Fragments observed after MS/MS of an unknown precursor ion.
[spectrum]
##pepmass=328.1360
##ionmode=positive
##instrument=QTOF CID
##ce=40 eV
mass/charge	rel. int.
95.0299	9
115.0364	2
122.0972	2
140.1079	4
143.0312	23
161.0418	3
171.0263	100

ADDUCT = [M+H]+
NEUTRAL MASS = 327.1282
PRECURSOR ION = C16H20F2NO4+
FRAGMENTS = 171.0263 C8H5F2O2+, 143.0312 C7H5F2O+, 140.1079 C8H14NO+
FORMULA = C16H19F2NO4
RDBE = 7
GROUPS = carboxylic acid, amide, benzene ring, piperidine
SMILES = O=C(O)CCC1CCCCN1C(=O)c1cccc(OC(F)F)c1
